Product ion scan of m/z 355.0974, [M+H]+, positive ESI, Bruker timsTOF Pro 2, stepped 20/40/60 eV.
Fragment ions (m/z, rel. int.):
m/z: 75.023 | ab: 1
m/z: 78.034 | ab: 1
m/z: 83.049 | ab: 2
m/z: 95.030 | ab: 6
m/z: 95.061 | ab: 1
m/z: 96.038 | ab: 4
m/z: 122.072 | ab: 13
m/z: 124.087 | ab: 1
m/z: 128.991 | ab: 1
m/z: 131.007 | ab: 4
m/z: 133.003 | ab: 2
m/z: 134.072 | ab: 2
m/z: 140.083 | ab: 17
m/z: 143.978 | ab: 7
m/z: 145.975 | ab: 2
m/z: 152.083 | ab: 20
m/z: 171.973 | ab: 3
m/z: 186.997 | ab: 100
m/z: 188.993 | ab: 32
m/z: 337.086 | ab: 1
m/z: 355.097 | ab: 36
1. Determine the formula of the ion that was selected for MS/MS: C15H17ClFN4O3+
2. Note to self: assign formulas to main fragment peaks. 186.997 C8H5ClFO2+, 131.007 C6H5ClF+, 96.038 C6H5F+, 95.030 C6H4F+
3. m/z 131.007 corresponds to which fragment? C6H5ClF+
4. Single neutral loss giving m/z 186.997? C7H12N4O
5. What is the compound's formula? C15H16ClFN4O3
6. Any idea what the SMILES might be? COc1cc(F)c(C(=O)NCC2CCOC2c2ncn[nH]2)c(Cl)c1
7. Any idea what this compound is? 2-chloro-6-fluoro-4-methoxy-N-{[(2S,3S)-2-(1H-1,2,4-triazol-5-yl)oxolan-3-yl]methyl}benzamide
